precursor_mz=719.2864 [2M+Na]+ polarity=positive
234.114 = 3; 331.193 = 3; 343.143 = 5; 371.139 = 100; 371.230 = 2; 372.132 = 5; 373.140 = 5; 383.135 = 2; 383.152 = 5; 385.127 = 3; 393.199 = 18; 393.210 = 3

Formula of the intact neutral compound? C18H21FN2O4. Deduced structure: O=C(O)C(c1ccccc1)N1CCC(NC(=O)C2(CF)CCC2)C1=O. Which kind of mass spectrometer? Bruker timsTOF Pro 2. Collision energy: 20 eV. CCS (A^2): 265.4.
